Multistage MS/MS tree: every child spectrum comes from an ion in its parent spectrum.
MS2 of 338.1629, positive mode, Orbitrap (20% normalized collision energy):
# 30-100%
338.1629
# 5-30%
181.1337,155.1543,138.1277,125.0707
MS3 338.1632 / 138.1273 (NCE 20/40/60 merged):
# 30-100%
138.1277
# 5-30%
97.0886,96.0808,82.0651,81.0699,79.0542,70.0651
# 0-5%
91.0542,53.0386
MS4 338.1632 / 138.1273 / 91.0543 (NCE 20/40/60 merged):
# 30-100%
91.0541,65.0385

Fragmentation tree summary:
C17H25ClN3O2+, minus C8H9ClN2O2 gives C9H16N+, minus C2H9N gives C7H7+
1. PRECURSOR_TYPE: [M+H]+
2. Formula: C17H24ClN3O2
3. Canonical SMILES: COc1ccc(Cl)cc1NC(=O)NC1CC2CCCC(C1)N2C
